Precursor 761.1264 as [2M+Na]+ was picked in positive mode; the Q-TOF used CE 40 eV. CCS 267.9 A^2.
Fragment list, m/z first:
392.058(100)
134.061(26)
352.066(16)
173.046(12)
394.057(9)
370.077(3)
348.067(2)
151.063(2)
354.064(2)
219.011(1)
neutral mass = 369.0682
formula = C16H16FNO6S
groups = carboxylic acid; methoxy; aniline nitrogen; sulfonamide; benzene ring; aryl fluoride
smiles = O(C)c1cc(F)c(S(=O)(=O)Nc2c(C)cccc2C(=O)O)cc1OC
